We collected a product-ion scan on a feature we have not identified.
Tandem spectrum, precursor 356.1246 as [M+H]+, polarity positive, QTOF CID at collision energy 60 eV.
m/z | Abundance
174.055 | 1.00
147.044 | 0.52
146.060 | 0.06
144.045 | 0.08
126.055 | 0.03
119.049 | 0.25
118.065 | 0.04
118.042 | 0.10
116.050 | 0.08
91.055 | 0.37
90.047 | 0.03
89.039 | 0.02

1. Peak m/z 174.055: C10H8NO2+
2. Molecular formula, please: C18H17N3O5
3. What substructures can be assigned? amide; imide; benzene ring; pyrrolidine
4. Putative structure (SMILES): N1(C)C(=O)C2CN(C(=O)CN3C(=O)c4ccc(C)cc4C3=O)CC2C1=O
